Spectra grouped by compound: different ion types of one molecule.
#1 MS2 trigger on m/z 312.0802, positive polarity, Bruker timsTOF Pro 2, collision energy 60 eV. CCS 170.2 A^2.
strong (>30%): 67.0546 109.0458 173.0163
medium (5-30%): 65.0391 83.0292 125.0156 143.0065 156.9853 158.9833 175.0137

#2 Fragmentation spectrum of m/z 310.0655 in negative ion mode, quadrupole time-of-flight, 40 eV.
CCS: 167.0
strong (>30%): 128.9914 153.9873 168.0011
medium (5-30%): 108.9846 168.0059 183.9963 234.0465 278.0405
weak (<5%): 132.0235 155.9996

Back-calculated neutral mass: 311.0729 from 312.0802 as [M+H]+, 311.0728 from 310.0655 as [M-H]-.
formula: C15H15ClFNO3
fragments: from the [M+H]+ precursor, 173.0163 C8H7ClFO+; 156.9853 C7H3ClFO+; 143.0065 C7H5ClF+; 109.0458 C7H6F+; 67.0546 C5H7+
smiles: COC(=O)C(NC(=O)C1CC=CC1)c1ccc(Cl)c(F)c1
